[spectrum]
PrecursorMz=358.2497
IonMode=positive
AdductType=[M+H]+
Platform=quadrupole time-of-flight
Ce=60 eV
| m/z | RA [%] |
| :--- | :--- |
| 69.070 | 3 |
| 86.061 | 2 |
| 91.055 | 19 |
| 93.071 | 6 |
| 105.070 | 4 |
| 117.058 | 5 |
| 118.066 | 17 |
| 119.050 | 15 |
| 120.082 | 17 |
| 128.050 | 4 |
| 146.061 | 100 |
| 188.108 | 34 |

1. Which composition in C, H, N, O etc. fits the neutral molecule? C21H31N3O2
2. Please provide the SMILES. CC1CCC(NC(=O)NCCCC(=O)N2Cc3ccccc3C2)CC1C
